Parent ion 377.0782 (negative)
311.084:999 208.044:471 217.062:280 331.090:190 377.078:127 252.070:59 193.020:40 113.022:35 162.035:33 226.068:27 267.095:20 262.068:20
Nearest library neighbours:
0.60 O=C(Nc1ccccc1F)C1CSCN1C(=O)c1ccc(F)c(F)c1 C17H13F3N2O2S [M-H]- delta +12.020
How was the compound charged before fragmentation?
[M-H]-
Possible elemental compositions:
C12H16ClFN6O5 (0.0 ppm), C20H20ClFO2S (-0.5 ppm), C18H16F2N2O3S (+1.3 ppm), C14H23N2O4PS2 (+4.7 ppm); 166 CHNOPSFCl formulas within 10 ppm
Molecular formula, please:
C18H16F2N2O3S
Precursor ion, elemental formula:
C18H15F2N2O3S-
Peak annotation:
331.090 C17H13F2N2O3-; 311.084 C17H12FN2O3-; 217.062 C11H9N2O3-; 208.044 C10H10NO2S-; 113.022 C6H3F2-
Substructures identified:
amide; methoxy; thioether; benzene ring; aryl fluoride
Best-matching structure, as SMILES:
COc1ccc(NC(=O)C2CSCN2C(=O)c2cc(F)ccc2F)cc1
What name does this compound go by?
3-(2,5-difluorobenzoyl)-N-(4-methoxyphenyl)-1,3-thiazolidine-4-carboxamide
Which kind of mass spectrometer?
Bruker timsTOF Pro 2
Collision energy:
20 eV
Collision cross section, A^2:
184.8
